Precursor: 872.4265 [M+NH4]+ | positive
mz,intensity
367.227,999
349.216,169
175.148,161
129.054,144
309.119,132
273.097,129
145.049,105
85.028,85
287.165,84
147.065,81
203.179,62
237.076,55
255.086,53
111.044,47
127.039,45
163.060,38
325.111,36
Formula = C42H62O18
Fragments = 367.227 C24H31O3+, 349.216 C24H29O2+, 309.119 C12H21O9+, 273.097 C12H17O7+, 175.148 C13H19+, 145.049 C6H9O4+, 129.054 C6H9O3+, 85.028 C4H5O2+
Class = Steroids and steroid derivatives / Steroid lactones
Smiles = CC1OC(OC2C(OC3C(O)C(CO)OC(OC4C=C5CCC6C(CCC7(C)C(c8ccc(=O)oc8)CCC67O)C5(C)CC4)C3O)OC(CO)C(O)C2O)C(O)C(O)C1O
Instrument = Orbitrap ID-X
Collision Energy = 20% (normalized)
